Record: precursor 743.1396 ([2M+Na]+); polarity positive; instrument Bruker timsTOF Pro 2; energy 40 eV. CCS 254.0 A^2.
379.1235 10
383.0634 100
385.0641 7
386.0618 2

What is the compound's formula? C18H14F2N2O2S.
